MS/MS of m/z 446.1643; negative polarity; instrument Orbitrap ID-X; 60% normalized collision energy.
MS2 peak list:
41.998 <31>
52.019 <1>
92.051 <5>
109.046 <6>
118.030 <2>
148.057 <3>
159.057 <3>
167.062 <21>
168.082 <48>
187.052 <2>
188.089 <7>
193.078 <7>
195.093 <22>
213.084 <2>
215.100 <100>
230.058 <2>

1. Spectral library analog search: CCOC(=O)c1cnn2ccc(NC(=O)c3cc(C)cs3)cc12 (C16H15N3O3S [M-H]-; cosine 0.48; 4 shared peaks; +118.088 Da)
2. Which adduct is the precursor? [M-H]-
3. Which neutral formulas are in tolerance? C26H26ClN3O2 (+0.5 ppm), C12H25F3N9O4P (-0.8 ppm), C24H22FN5O3 (+2.0 ppm); 89 CHNOPSFCl formulas within 5 ppm
4. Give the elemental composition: C24H22FN5O3
5. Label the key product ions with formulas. 215.100 C13H12FN2-; 195.093 C13H11N2-; 41.998 CNO-
6. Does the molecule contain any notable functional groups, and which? amide; imide; urea; benzene ring; pyrazole; aryl fluoride
7. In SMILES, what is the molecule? Cc1ccc(-n2nc(C(=O)Nc3cccc(C4(C)NC(=O)NC4=O)c3)c3c2CCC3)c(F)c1
